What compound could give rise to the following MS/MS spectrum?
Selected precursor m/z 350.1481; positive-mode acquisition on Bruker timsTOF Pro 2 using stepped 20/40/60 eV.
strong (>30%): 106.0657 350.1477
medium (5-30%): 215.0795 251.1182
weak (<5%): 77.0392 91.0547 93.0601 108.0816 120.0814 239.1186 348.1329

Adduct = [M+H]+
Neutral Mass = 349.1402
Diagnostic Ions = 91.0547 = benzyl/tropylium
Formula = C18H18F3N3O
Groups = amide, tertiary amine, benzene ring, pyridine, trifluoromethyl
Smiles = O=C(CCc1ccncc1)Nc1cccc2c1CN(CC(F)(F)F)C2
